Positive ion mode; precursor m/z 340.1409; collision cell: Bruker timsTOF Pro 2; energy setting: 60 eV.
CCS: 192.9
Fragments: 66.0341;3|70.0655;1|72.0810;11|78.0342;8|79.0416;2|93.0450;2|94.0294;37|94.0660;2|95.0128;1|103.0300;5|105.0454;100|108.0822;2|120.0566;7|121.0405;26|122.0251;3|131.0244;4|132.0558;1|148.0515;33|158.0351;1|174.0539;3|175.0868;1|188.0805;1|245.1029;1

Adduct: [M+H]+
Formula: C17H17N5O3
Smiles: CC(C)C(NC(=O)c1ncccc1O)c1nc(-c2cccnc2)no1
